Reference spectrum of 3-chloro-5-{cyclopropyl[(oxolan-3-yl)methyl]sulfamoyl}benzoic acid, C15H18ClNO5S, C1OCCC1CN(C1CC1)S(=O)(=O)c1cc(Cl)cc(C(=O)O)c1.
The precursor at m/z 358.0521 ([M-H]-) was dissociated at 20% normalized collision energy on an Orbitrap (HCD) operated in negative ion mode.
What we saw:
230.004 100
204.069 88
314.061 64
358.051 39
173.954 12
174.962 12
274.032 4
